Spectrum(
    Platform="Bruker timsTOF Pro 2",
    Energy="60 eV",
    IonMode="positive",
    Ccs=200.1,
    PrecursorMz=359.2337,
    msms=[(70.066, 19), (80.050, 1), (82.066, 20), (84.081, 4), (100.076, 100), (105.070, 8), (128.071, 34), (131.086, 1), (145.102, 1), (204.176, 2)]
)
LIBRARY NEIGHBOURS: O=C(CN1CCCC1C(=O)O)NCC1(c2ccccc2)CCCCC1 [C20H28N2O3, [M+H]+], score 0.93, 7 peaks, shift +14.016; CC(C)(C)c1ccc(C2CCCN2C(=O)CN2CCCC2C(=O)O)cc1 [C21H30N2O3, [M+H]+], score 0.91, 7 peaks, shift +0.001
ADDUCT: [M+H]+
CANDIDATE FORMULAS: C21H30N2O3 (+2.2 ppm), C11H28F2N8O3 (+3.3 ppm), C16H30F4N2O2 (+5.8 ppm), C17H26N8O (+9.7 ppm), C18H32ClFN4 (-9.9 ppm); 29 CHNOPSFCl formulas within 10 ppm
FORMULA: C21H30N2O3
FRAGMENTS: 128.071 C6H10NO2+, 105.070 C8H9+, 100.076 C5H10NO+, 84.081 C5H10N+, 82.066 C5H8N+, 70.066 C4H8N+
SMILES: c1(C)ccc(CCC2CCN(C(=O)CN3CCCC3C(=O)O)CC2)cc1
